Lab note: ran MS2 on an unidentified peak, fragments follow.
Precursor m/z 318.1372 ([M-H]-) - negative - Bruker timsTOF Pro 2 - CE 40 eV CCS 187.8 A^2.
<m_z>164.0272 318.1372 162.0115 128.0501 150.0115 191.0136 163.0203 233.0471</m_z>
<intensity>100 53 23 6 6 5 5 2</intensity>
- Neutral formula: C17H22ClN3O
- SMILES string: CN(C)C1CCCC1NC(=O)Cc1c[nH]c2ccc(Cl)cc12
